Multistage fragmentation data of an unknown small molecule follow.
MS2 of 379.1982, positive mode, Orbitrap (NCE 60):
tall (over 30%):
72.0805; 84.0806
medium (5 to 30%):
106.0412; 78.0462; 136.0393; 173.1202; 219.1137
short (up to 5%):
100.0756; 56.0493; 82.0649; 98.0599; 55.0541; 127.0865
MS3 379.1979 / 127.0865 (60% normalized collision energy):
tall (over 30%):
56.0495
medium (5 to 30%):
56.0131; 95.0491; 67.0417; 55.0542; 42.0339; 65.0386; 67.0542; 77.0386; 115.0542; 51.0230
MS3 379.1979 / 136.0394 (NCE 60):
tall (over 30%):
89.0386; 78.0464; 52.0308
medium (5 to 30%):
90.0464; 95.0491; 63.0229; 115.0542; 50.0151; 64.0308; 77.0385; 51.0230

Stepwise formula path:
C18H27N4O5+, minus C12H16N2O4 gives C6H11N2O+
C18H27N4O5+, minus C11H21N3O3 gives C7H6NO2+
Adduct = [M+H]+
Formula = C18H26N4O5
Smiles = O=C(NCCCCC(N)C(=O)N1CCCC1)OCc1ccc([N+](=O)[O-])cc1
